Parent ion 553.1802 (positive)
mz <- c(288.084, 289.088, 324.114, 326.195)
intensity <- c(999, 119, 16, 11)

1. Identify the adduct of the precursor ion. [2M+Na]+
2. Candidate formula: C13H15NO5
3. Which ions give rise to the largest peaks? 288.084 C13H15NNaO5+
4. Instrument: Bruker timsTOF Pro 2
5. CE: 20 eV
6. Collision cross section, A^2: 227.1
